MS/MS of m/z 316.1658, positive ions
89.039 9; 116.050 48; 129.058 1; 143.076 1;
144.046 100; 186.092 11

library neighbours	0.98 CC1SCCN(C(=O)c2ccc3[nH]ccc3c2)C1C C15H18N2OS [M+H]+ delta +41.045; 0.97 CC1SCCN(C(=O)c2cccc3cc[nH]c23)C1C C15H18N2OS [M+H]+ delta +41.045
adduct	[M+H]+
neutral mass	315.1583
formula	C17H21N3O3
groups	amide; benzene ring; indole; morpholine
smiles	CCCn1cc(C(=O)N2CCOC(C(N)=O)C2)c2ccccc21
instrument	Bruker timsTOF Pro 2
collision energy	60 eV
ccs	248.5
